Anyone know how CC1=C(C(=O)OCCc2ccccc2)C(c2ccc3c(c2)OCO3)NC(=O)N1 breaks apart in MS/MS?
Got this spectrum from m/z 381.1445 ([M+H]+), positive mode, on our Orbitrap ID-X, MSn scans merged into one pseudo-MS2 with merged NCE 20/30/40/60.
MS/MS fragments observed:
S, over 30%: 51.023 [C4H3+] / 105.070 [C8H9+]
M, 5 to 30%: 77.038 [C6H5+] / 79.054 [C6H7+] / 95.049 [C6H7O+] / 103.054 [C8H7+] / 175.039 / 176.034 [C9H6NO3+] / 188.070 [C11H10NO2+] / 199.039 [C12H7O3+] / 216.066 [C12H10NO3+] / 381.145 [C21H21N2O5+]
